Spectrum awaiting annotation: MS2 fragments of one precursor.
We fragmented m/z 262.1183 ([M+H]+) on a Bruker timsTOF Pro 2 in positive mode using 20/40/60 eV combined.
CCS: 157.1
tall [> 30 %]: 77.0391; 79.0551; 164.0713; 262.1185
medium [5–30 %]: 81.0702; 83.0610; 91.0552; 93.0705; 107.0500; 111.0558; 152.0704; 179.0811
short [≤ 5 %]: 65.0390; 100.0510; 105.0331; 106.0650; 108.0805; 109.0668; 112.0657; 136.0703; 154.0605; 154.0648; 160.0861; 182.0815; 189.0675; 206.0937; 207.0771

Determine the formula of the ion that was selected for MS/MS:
C13H16N3O3+
Formula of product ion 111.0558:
C5H7N2O+
Neutral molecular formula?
C13H15N3O3
RDBE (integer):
8
2D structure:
CCc1nc(CN2C(=O)C3CC=CCC3C2=O)no1
